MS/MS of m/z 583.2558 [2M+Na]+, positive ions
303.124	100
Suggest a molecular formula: C16H16N4O
Which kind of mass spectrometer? Bruker timsTOF Pro 2
CE: 40 eV
Collision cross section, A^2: 233.7
